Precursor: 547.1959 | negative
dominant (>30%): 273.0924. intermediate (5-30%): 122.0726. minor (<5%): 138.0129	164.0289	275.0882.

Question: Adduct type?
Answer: [2M-H]-
Question: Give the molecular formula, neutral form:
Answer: C12H14N6S
Question: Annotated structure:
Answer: Cc1nc(C2CCN(c3snc(C)c3C#N)C2)n[nH]1
Question: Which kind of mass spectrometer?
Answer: Bruker timsTOF Pro 2
Question: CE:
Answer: 20/40/60 eV combined
Question: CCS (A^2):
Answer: 233.1
